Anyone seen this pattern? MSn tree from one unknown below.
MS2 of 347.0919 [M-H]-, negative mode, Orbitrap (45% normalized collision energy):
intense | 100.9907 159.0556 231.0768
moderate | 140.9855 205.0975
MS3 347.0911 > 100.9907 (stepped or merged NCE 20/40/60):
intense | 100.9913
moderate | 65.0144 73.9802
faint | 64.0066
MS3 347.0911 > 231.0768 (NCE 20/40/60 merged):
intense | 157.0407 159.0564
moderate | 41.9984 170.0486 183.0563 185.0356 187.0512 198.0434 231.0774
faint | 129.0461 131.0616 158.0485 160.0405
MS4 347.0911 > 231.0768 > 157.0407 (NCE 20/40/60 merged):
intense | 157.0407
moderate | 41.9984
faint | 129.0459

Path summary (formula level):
C16H16ClN4O3- -(C13H14N2O3)-> C3H2ClN2-
C16H16ClN4O3- -(C4H5ClN2)-> C12H11N2O3- -(C3H6O2)-> C9H5N2O-
1. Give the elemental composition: C16H17ClN4O3
2. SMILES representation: COCC(=O)N1CCc2cc(NC(=O)Cn3cc(Cl)cn3)ccc21
